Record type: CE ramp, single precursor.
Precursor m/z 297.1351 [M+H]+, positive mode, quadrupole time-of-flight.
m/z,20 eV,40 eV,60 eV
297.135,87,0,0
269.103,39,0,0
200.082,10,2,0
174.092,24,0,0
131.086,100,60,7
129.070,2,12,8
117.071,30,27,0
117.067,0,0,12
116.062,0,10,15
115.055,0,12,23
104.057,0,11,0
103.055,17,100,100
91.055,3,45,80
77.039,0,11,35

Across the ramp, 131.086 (C10H11+) is the base peak at the low end and 103.055 (C8H7+) at the high end.
{"formula": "C16H16N4O2", "smiles": "Cc1nc(Cc2noc(C3(c4ccccc4)CCC3)n2)no1", "name": "3-[(5-methyl-1,2,4-oxadiazol-3-yl)methyl]-5-(1-phenylcyclobutyl)-1,2,4-oxadiazole"}
